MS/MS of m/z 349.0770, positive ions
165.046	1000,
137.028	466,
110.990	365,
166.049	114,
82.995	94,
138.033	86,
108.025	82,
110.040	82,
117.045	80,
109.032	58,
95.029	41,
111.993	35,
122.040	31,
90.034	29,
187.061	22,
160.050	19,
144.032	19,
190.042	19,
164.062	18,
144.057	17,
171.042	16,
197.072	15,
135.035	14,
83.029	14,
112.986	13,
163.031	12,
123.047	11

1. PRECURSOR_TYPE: [M+H]+
2. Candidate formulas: C15H13FN4O3S (+1.4 ppm), C8H18Cl2N6O5 (-5.3 ppm), C12H19F3O4S2 (+5.9 ppm); 116 CHNOPSFCl formulas within 10 ppm
3. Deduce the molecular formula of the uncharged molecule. C15H13FN4O3S
4. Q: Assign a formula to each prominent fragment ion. 165.046 C8H6FN2O+; 108.025 C6H3FN+; 82.995 C4H3S+
5. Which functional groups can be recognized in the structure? methoxy, aniline nitrogen, carbamate, benzene ring, thiophene, aryl fluoride
6. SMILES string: O=C(Nc1cc(NCc2noc(-c3ccsc3)n2)ccc1F)OC
7. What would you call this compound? methyl N-[2-fluoro-5-({[5-(thiophen-3-yl)-1,2,4-oxadiazol-3-yl]methyl}amino)phenyl]carbamate
8. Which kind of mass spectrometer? Bruker timsTOF Pro 2
9. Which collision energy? 60 eV
10. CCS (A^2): 171.1
